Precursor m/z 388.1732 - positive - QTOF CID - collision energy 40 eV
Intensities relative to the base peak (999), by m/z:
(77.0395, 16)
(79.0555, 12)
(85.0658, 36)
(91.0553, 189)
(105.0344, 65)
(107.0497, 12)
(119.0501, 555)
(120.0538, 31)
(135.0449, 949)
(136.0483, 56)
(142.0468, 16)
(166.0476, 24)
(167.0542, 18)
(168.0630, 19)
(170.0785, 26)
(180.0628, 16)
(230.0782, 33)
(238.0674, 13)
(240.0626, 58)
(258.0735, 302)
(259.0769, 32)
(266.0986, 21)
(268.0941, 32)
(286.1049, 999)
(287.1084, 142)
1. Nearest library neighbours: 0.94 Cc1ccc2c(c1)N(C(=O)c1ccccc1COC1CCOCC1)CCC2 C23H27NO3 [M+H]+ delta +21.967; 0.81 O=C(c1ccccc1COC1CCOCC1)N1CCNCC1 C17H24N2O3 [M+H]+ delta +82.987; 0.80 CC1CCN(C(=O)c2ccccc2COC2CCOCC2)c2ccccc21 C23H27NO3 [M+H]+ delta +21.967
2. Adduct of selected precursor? [M+H]+
3. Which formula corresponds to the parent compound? C22H23F2NO3
4. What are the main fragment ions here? 286.1049 C17H14F2NO+; 258.0735 C15H10F2NO+; 240.0626 C15H8F2N+
5. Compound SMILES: C1CCN(C(=O)c2ccccc2COC2CCOCC2)c2cc(F)c(F)cc21
